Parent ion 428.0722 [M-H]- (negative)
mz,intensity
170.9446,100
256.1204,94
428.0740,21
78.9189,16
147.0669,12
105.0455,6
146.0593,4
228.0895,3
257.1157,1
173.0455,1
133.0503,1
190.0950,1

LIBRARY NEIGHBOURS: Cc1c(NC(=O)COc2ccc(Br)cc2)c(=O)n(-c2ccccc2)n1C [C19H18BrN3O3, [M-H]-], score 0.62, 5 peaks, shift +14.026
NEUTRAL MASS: 429.0800
FORMULA: C19H20BrN5O2
FRAGMENTS: 256.1204 C13H14N5O-, 170.9446 C6H4BrO-, 147.0669 C7H7N4-, 78.9189 Br-
DIAGNOSTIC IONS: 78.9189 = bromide
SMILES: Cc1cc(C)n2nc(C(=O)N3CCC(Oc4cccc(Br)c4)CC3)nc2n1
INSTRUMENT: Bruker timsTOF Pro 2
COLLISION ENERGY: 40 eV
CCS: 207.1
